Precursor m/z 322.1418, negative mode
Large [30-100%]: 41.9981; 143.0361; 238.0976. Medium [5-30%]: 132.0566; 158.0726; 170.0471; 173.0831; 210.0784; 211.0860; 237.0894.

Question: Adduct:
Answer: [M-H]-
Question: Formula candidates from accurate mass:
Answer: C12H22FN3O6 (-0.6 ppm), C8H18F5N7O (-0.7 ppm), C16H17N7O (-1.2 ppm), C18H20F3NO (-1.9 ppm), C13H18FN7O2 (-4.7 ppm); 16 CHNOPSFCl formulas within 5 ppm
Question: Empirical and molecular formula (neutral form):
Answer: C16H17N7O
Question: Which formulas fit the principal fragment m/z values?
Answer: 237.0894 C12H9N6-, 211.0860 C11H9N5-, 210.0784 C11H8N5-, 173.0831 C9H9N4-, 158.0726 C9H8N3-, 143.0361 C7H3N4-, 132.0566 C7H6N3-, 41.9981 CNO-
Question: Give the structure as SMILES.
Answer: O=C1NCCC1n1cc(Nc2nccn3nc(C4CC4)cc23)cn1
Question: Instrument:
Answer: Orbitrap ID-X
Question: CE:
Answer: 60% (normalized)
